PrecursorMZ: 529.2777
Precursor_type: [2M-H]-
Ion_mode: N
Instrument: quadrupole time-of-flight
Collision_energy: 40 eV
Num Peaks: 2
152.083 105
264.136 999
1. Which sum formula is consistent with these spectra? C13H19N3O3
2. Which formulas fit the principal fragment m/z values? 264.136 C13H18N3O3-, 152.083 C7H10N3O-
3. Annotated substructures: carboxylic acid; amide; pyrazole
4. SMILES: CC(C)c1cc(C(=O)NCC2(C(=O)O)CCC2)n[nH]1
5. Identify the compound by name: 1-({[5-(propan-2-yl)-1H-pyrazol-3-yl]formamido}methyl)cyclobutane-1-carboxylic acid
